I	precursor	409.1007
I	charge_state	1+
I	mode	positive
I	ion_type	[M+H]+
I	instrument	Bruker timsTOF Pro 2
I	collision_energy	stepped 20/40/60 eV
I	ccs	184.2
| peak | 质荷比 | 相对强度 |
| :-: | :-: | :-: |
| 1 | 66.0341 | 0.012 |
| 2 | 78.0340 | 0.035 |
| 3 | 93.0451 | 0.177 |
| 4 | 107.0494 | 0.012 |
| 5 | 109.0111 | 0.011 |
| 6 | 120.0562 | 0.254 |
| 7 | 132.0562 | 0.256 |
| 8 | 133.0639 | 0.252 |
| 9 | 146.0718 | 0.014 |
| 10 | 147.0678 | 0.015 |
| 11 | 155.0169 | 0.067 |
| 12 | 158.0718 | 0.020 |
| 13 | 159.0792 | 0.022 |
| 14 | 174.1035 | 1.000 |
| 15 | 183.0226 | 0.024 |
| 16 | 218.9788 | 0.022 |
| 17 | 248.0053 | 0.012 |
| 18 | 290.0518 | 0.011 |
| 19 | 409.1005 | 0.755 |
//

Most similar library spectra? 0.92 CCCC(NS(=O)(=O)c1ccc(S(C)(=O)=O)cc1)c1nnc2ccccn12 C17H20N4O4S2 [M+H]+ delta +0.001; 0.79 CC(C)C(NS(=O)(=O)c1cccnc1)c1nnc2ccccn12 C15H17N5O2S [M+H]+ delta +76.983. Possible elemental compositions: C17H26ClO5PS (+1.8 ppm), C17H20N4O4S2 (+2.0 ppm), C18H13FN8OS (+4.2 ppm), C18H21N2O5PS (+6.2 ppm); 226 CHNOPSFCl formulas within 10 ppm. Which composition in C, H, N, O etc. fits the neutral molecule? C17H20N4O4S2. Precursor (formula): C17H21N4O4S2+. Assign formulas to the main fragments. 174.1035 C10H12N3+, 155.0169 C7H7O2S+, 132.0562 C7H6N3+, 120.0562 C6H6N3+. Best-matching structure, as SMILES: CCCC(NS(=O)(=O)c1cccc(S(C)(=O)=O)c1)c1nnc2ccccn12. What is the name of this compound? 3-methanesulfonyl-N-(1-{[1,2,4]triazolo[4,3-a]pyridin-3-yl}butyl)benzene-1-sulfonamide.
